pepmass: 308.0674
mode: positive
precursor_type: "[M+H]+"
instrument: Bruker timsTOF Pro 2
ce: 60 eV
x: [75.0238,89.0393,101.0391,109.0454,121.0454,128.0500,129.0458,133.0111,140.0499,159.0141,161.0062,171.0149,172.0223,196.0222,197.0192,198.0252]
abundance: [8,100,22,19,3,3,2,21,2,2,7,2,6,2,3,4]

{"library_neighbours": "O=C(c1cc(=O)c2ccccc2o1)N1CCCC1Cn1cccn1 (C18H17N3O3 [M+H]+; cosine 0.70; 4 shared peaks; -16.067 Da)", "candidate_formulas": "C10H14ClF4NO3 (+0.9 ppm), C14H11F2N3OS (+3.4 ppm), C9H19Cl2NO6 (+3.8 ppm), C11H7F2N7O2 (-9.1 ppm); 62 CHNOPSFCl formulas within 10 ppm", "formula": "C14H11F2N3OS", "fragments": "161.0062 C9H5OS+", "rdbe": "10", "smiles": "Cn1cc(-c2nc(-c3ccccc3OC(F)F)cs2)cn1"}
